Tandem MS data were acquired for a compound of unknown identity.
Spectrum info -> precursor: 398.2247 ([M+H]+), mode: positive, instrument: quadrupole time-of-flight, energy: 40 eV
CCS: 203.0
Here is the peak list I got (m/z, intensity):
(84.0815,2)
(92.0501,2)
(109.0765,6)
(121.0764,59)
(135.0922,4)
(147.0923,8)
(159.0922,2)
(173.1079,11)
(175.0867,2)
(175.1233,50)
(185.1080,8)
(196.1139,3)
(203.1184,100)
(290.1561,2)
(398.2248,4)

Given [M+H]+, one obtains M = 398.2247 - 1.0073 = 397.2174 Da.
Taking C23H28FN3O2 from the 56 candidates at 10 ppm (+2.2 ppm error, RDBE 11).
Assign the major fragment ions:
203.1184 C12H15N2O+, loss of C11H14FNO
175.1233 C11H15N2+, loss of C12H14FNO2
173.1079 C11H13N2+, loss of C12H16FNO2
121.0764 C7H9N2+, loss of C16H20FNO2
109.0765 C6H9N2+, loss of C17H20FNO2
The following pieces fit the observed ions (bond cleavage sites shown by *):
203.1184 *C(=O)C1CCN(c2ccc(C)cn2)CC1
175.1233 *C1CCN(c2ccc(C)cn2)CC1
173.1079 *C1CCN(c2ccc(C)cn2)CC1
109.0765 *N(*)c1ccc(C)cn1
These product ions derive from Cc1ccc(N2CCC(C(=O)N3CCC(Oc4ccc(F)cc4)CC3)CC2)nc1, molecular formula C23H28FN3O2.
